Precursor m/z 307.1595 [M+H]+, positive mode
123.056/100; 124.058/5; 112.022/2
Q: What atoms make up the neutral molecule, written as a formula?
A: C15H22N4OS
Q: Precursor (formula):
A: C15H23N4OS+
Q: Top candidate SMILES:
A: Cc1csc(CNC(=O)c2c(C)nn(C(C)(C)C)c2C)n1
Q: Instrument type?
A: Bruker timsTOF Pro 2
Q: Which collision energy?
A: 40 eV
Q: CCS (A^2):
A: 179.5
